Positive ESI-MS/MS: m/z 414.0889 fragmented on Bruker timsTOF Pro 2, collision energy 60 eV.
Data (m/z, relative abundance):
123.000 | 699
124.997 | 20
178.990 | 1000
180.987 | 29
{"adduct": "[M+H]+", "neutral_mass": "413.0812", "precursor_ion": "C17H21ClN3O5S+", "fragments": "178.990 C9H4ClO2+; 123.000 C7H4Cl+", "formula": "C17H20ClN3O5S", "rdbe": "9", "groups": "amide; sulfonamide; benzene ring; piperazine; morpholine; furan; aryl chloride", "smiles": "C1CN(S(=O)(=O)N2CCN(C(=O)c3cc4cc(Cl)ccc4o3)CC2)CCO1"}
